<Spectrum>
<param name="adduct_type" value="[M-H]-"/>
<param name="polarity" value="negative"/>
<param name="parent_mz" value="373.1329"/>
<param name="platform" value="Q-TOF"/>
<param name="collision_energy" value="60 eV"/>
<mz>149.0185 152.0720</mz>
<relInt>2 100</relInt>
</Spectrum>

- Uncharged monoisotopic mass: 374.1397
- Write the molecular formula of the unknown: C20H23ClN2O3
- Which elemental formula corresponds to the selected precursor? C20H22ClN2O3-
- Fragment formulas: 152.0720 C8H10NO2-
- Output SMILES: CC(C(=O)NC1CCc2cc(Cl)ccc21)N1C(=O)C2CCCCC2C1=O
